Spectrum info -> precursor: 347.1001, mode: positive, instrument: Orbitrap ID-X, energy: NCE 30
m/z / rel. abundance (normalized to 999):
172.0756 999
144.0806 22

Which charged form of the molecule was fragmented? [M+H]+. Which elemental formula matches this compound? C18H13F3N2O2. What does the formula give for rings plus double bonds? 12. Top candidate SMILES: Cn1c(=O)c(CNC(=O)c2ccc(F)c(F)c2F)cc2ccccc21.
